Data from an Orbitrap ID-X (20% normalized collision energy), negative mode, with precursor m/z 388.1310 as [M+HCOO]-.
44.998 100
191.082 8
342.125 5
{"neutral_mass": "343.1332", "formula": "C18H18FN3O3", "precursor_ion": "C19H19FN3O5-", "rdbe": "11", "smiles": "Cc1noc(C)c1-c1ccc(CNC(=O)NCc2ccc(F)cc2)o1"}
